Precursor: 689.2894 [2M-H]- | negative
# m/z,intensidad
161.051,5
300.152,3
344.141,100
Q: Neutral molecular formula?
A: C18H20FN3O3
Q: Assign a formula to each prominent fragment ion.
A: 344.141 C18H19FN3O3-, 161.051 C9H6FN2-
Q: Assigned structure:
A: C(=O)(c1ccn(-c2cccc(F)c2)n1)N1CCCCC1CCC(=O)O
Q: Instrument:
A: Bruker timsTOF Pro 2
Q: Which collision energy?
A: 40 eV
Q: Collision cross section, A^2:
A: 248.5
